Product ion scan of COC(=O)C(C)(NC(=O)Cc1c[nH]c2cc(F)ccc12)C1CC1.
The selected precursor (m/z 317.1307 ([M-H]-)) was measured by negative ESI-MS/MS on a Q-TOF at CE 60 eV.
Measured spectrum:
dominant [over 30%]	126.034 [C9H4N-] 146.041 [C9H5FN-]
intermediate [5 to 30%]	134.041 [C8H5FN-] 148.056 [C9H7FN-]
minor [up to 5%]	82.066 [C5H8N-] 174.035
